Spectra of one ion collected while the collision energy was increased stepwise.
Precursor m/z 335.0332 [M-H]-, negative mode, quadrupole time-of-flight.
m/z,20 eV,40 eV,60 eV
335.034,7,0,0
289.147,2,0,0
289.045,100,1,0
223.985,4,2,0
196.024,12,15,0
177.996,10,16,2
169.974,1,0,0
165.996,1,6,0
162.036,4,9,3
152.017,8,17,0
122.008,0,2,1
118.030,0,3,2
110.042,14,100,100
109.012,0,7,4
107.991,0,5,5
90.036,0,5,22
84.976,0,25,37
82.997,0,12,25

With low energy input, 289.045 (C14H10FN2O2S-) is the prominent product ion; with high energy input, 110.042 (C6H5FN-) is.
What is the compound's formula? C15H13FN2O2S2. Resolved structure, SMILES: O=C(c1ccsc1)N1CSCC1C(=O)Nc1cccc(F)c1.
